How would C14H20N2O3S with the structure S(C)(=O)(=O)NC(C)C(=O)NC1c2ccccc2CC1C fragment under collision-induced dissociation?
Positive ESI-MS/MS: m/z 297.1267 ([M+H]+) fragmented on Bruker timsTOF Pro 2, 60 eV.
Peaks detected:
strong (>30%): 91.0545 131.0857
medium (5-30%): 116.0622 115.0549 129.0692
weak (<5%): 128.0628 103.0550
